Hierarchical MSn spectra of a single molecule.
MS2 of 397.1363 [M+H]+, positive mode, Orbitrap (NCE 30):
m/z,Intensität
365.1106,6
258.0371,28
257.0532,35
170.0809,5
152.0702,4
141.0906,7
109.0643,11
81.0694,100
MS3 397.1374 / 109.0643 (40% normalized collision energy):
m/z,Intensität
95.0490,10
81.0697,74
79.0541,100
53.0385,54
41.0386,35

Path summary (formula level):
C19H20F3N2O4+, minus C12H11F3N2O3 gives C7H9O+
1. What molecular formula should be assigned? C19H19F3N2O4
2. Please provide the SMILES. C1CC(C(=O)OC)CCC1NC(=O)c1cc(-c2ccccc2C(F)(F)F)on1
